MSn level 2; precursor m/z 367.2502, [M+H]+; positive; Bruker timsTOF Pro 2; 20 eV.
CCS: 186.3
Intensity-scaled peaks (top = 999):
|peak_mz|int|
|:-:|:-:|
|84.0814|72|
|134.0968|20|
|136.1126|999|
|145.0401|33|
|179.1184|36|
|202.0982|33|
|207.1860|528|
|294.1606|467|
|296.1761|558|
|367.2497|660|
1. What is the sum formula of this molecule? C22H30N4O
2. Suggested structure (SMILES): N(C)(CC1CC12CCN(CCc1nc(-c3ccccc3)no1)CC2)C1CC1
3. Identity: N-methyl-N-({6-[2-(3-phenyl-1,2,4-oxadiazol-5-yl)ethyl]-6-azaspiro[2.5]octan-1-yl}methyl)cyclopropanamine
